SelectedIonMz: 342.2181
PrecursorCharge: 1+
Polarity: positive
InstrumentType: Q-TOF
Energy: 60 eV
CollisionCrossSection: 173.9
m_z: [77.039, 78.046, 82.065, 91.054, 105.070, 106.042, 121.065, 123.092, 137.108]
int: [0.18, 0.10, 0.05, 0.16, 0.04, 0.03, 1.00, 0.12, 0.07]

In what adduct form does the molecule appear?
[M+H]+
Proposed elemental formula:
C20H27N3O2
SMILES:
COc1ccc(CN(C(=O)CCc2c(C)nn(C)c2C)C2CC2)cc1
